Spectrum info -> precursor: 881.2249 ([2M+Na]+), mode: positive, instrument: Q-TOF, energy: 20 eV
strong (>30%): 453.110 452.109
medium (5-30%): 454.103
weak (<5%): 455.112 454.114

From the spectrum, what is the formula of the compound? C21H23N3O3S2
